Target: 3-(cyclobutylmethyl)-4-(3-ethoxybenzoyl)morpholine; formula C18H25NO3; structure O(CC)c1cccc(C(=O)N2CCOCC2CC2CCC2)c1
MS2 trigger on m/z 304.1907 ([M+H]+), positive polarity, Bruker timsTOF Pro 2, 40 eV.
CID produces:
77.0394:11[C6H5+] 91.0548:9[C7H7+] 93.0340:6[C6H5O+] 121.0291:15[C7H5O2+] 121.0653:46[C8H9O+] 149.0604:100[C9H9O2+]
